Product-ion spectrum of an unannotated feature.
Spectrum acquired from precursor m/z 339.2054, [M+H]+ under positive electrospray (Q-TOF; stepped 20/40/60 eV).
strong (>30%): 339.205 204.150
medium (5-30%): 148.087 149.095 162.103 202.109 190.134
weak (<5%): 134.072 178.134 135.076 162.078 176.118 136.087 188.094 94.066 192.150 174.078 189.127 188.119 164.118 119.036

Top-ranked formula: C17H22N8
Top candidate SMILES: c1nc(N2CCCC(c3nnc4n3CCCCC4)C2)c2[nH]cnc2n1
